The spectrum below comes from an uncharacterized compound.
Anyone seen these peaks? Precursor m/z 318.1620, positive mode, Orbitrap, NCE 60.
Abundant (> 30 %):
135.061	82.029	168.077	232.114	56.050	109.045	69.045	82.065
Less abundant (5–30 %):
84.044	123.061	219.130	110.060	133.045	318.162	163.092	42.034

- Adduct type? [M+H]+
- Note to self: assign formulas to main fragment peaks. 168.077 C7H10N3O2+, 135.061 C9H8F+, 56.050 C3H6N+
- What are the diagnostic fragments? 109.045 = fluorobenzyl
- What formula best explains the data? C17H20FN3O2
- Functional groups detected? aniline nitrogen, benzene ring, piperidine, pyrimidine, aryl fluoride
- Which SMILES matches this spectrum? Cn1c(N2CCC(c3cccc(F)c3)CC2)cc(=O)n(C)c1=O
